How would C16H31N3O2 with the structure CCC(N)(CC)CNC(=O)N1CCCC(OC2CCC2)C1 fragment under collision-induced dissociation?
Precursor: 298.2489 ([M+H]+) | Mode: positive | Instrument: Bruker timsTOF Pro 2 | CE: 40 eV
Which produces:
82.066:2[C5H8N+] 83.087:3[C6H11+] 84.081:100[C5H10N+] 100.113:5[C6H14N+] 110.061:3[C6H8NO+] 110.097:6[C7H12N+] 114.092:4[C6H12NO+] 128.071:12[C6H10NO2+] 138.128:11[C9H16N+] 143.118:3[C7H15N2O+] 156.139:21[C9H18NO+] 227.177:2[C12H23N2O2+]
